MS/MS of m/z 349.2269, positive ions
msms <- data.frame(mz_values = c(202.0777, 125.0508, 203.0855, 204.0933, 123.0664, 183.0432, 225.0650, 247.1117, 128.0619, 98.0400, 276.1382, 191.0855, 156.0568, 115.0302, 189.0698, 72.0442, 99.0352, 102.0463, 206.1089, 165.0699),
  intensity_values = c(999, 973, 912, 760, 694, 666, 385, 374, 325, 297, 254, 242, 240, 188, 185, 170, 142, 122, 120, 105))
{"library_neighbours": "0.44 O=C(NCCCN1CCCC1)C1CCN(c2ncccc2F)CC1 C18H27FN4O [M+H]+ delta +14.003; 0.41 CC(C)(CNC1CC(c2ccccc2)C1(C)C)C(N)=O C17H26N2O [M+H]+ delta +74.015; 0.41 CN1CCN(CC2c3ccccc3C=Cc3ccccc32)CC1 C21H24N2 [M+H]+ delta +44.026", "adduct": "[M+H]+", "formula": "C23H28N2O", "fragments": "247.1117 C18H15O+; 204.0933 C16H12+; 203.0855 C16H11+; 202.0777 C16H10+; 128.0619 C10H8+", "rdbe": "11", "groups": "amide; secondary amine; benzene ring", "smiles": "CCN(CC)C(=O)c1ccc(C(=C2CCNCC2)c2ccccc2)cc1", "instrument": "Orbitrap ID-X, MSn scans merged into one pseudo-MS2", "collision_energy": "NCE 20/40/45/60 merged"}
